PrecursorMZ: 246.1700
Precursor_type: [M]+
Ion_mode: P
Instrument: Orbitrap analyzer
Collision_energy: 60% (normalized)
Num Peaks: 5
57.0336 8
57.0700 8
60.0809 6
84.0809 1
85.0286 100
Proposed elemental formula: C12H24NO4+. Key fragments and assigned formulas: 85.0286 C4H5O2+; 57.0700 C4H9+; 57.0336 C3H5O+. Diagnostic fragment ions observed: 85.0286 = acylcarnitine marker; 60.0809 = protonated trimethylamine; 57.0700 = butyl cation. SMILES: CCCCC(=O)OC(CC(=O)O)C[N+](C)(C)C. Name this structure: Valerylcarnitine.
